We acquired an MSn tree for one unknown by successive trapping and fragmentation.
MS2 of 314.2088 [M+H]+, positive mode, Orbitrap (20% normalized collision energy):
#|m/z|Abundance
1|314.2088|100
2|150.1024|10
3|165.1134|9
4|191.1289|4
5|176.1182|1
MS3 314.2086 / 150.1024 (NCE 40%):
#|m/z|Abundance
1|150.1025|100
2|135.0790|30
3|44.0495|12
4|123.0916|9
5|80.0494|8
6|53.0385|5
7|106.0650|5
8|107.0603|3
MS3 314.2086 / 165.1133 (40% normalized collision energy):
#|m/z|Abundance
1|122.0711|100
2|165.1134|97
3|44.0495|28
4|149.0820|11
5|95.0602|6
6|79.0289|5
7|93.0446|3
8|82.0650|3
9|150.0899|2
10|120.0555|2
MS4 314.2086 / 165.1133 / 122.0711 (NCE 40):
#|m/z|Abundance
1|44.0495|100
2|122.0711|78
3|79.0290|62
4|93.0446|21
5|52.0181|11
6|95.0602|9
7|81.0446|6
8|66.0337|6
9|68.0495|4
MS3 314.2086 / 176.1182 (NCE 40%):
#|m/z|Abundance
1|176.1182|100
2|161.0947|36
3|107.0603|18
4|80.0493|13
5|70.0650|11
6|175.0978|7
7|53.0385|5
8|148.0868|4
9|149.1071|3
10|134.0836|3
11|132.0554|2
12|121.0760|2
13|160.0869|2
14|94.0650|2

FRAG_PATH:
C16H24N7+, minus C8H12N4 gives C8H12N3+
C16H24N7+, minus C8H11N3 gives C8H13N4+, minus C2H5N gives C6H8N3+
C16H24N7+, minus C6H10N4 gives C10H14N3+
- Which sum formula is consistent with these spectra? C16H23N7
- Structure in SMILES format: CCc1cc(N2CCN(c3ccc(N(C)C)nn3)CC2)ncn1
